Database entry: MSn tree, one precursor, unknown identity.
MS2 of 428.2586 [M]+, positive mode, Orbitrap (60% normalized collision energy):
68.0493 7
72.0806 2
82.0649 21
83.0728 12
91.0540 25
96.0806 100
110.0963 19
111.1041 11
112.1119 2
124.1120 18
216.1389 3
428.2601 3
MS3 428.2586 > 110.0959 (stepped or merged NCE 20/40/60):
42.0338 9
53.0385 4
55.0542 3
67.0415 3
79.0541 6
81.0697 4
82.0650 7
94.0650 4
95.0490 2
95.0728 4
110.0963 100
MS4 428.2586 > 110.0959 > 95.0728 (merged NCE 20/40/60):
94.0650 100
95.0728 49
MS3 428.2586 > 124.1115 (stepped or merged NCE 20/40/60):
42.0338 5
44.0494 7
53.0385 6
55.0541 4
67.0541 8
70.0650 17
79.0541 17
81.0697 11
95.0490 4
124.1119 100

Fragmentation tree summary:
C29H34NO2+ -(C22H22O2)-> C7H12N+ -(CH3)-> C6H9N+
C29H34NO2+ -(C21H20O2)-> C8H14N+
FORMULA: C29H34NO2+
CLASS: Benzene and substituted derivatives / Diphenylmethanes
SMILES: OC(c1ccccc1)(c1ccccc1)C12CC[N+](CCOCc3ccccc3)(CC1)CC2
NAME: Umeclidinium
